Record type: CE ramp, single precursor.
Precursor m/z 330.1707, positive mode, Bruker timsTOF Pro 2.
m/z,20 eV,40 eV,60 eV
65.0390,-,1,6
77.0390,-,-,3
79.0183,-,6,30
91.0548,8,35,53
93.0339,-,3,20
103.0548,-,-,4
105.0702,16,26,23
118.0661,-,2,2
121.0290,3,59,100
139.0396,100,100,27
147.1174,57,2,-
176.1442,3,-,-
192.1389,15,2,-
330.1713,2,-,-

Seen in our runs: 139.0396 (C7H7O3+) tops the low-energy scan, 121.0290 (C7H5O2+) tops the high-energy scan.
{"adduct": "[M+H]+", "formula": "C19H23NO4", "smiles": "CCC(C)C(C(=O)NCc1cc(C(=O)O)c(C)o1)c1ccccc1"}
